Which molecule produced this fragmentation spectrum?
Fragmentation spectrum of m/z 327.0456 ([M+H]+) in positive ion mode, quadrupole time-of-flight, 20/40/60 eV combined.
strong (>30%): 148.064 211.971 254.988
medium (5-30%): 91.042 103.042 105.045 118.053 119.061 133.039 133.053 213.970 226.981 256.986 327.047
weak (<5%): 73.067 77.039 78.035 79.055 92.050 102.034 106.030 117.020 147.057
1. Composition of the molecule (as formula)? C12H15BrN4O2
2. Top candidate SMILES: CCC(O)Cn1nnc(-c2cc(OC)ccc2Br)n1
3. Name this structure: 1-[5-(2-bromo-5-methoxyphenyl)-2H-1,2,3,4-tetrazol-2-yl]butan-2-ol
